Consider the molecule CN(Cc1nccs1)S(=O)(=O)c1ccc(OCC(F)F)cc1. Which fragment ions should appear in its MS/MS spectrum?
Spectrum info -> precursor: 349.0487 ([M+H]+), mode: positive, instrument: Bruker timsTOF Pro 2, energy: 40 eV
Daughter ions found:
**S (above 30% of base peak)** 98.0068
**M (5-30%)** 111.0250; 157.0468; 173.0408; 185.0530; 221.0082 [C8H7F2O3S+]
**W (below 5%)** 83.0306 [C2H5F2O+]; 109.0454; 127.0333
Ion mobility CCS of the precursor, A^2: 178.1
